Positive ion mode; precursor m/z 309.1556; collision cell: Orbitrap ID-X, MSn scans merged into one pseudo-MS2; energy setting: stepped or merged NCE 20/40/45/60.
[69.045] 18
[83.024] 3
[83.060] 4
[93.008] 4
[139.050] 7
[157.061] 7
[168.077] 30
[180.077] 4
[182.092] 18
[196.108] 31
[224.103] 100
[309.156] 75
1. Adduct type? [M+H]+
2. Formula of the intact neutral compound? C14H20N4O4
3. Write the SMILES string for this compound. COc1cc(OC)nc(N2CCOC(C(=O)NC3CC3)C2)n1
